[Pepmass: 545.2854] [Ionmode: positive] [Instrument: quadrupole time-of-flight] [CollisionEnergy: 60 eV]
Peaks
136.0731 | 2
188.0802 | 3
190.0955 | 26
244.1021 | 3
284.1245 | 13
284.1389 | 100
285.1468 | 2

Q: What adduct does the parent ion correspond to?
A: [2M+Na]+
Q: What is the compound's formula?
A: C14H19N3O2
Q: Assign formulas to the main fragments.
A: 190.0955 C8H13N3NaO+, 188.0802 C8H11N3NaO+
Q: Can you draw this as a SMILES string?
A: CC(C)n1ccc(C(=O)N(C)Cc2ccc(C)o2)n1
